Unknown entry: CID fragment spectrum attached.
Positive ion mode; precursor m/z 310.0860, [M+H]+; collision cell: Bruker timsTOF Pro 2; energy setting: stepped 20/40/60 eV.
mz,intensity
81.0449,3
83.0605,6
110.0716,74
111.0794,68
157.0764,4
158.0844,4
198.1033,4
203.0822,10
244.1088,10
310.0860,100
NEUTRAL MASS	309.0783
FRAGMENTS	110.0716 C5H8N3+; 83.0605 C4H7N2+
FORMULA	C13H15N3O4S
RDBE	8
GROUPS	carboxylic acid; aniline nitrogen; sulfonamide; benzene ring; pyrazole
SMILES	Cc1cc(NS(=O)(=O)c2ccc(CC(=O)O)cc2)nn1C
